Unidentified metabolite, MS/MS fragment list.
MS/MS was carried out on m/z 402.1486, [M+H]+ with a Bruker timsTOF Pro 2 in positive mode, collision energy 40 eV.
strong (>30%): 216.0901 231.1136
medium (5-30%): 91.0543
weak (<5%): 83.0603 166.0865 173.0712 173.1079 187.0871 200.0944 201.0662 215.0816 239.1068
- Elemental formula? C20H23N3O4S
- SMILES: c1cn(C)c(C(NS(=O)(=O)Cc2ccccc2)c2cc(OC)cc(OC)c2)n1
